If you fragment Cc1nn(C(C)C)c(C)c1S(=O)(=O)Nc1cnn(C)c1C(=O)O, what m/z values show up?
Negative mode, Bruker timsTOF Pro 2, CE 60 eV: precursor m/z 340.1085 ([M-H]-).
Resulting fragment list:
**0-5%** 121.0775 [C7H9N2-], 158.0163, 136.0883, 120.0570
**5-30%** 94.0538 [C5H6N2-], 201.0707 [C8H13N2O2S-], 159.0239
**30-100%** 137.1089 [C8H13N2-], 95.0618 [C5H7N2-]
